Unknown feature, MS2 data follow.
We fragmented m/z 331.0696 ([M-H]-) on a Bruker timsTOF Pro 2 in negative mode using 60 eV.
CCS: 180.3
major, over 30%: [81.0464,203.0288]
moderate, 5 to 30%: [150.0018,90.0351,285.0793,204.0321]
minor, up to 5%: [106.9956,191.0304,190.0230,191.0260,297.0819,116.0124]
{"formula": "C15H16N4OS2", "smiles": "Cc1cnn(CCc2nc3sc4c(c3c(=O)[nH]2)CCSC4)c1"}
